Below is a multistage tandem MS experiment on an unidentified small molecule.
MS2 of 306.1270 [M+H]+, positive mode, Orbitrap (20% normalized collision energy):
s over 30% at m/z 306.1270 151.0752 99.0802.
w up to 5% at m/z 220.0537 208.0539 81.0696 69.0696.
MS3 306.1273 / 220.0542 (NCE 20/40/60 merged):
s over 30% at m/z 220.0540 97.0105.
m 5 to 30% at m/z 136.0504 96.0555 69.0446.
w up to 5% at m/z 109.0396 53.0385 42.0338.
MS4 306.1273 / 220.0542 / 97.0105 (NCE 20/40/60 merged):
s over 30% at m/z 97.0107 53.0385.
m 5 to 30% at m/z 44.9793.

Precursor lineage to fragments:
C15H20N3O2S+, minus C5H10O gives C10H10N3OS+, minus C5H5N3O gives C5H5S+
1. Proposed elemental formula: C15H19N3O2S
2. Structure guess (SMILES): C1CC(Cn2cc(NC(=O)Cc3cccs3)cn2)CCO1
